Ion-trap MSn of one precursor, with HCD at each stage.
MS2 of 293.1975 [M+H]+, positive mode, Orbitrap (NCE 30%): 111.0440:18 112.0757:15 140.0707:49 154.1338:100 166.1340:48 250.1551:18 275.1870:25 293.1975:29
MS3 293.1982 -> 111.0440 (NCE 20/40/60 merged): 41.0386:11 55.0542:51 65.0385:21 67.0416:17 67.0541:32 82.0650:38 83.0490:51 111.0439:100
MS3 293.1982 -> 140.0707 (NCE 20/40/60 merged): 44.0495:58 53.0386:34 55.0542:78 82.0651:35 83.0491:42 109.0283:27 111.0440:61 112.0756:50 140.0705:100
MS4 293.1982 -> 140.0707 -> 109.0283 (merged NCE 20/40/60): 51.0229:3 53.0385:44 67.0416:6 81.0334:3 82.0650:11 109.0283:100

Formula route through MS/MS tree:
C15H25N4O2+ -(C9H18N4)-> C6H7O2+
C15H25N4O2+ -(C8H15N3)-> C7H10NO2+ -(CH5N)-> C6H5O2+
- Identify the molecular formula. C15H24N4O2
- Canonical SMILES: CC(C)CCn1ccc(NC(=O)C23CNCC2COC3)n1
